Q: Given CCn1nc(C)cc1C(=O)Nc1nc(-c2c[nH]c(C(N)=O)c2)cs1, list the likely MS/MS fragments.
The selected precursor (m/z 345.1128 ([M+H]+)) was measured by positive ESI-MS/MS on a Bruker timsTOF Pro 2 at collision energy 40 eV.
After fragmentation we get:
mz;RelativeIntensity;label
109.040;100;C5H5N2O+
137.072;91;C7H9N2O+
111.092;84;C6H11N2+
218.002;67;C9H4N3O2S+
192.024;35;C8H6N3OS+
328.086;27;C15H14N5O2S+
83.061;25;C4H7N2+
300.055;21;C13H10N5O2S+
282.045;14;C13H8N5OS+
190.007;14;C8H4N3OS+
219.998;4;
162.013;3;C7H4N3S+
150.001;3;
310.077;3;C15H12N5OS+
164.029;2;C7H6N3S+
122.007;2;
